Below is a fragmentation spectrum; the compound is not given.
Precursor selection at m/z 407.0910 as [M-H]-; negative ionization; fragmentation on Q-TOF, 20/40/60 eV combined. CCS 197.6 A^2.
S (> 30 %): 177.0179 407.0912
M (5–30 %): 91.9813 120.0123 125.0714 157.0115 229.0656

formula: C19H21FN2O3S2
rdbe: 10
groups: amide; sulfonamide; benzene ring; thiophene; aryl fluoride
smiles: C1(C(CN2CCCS2(=O)=O)NC(=O)c2ccc(-c3ccccc3F)s2)CC1
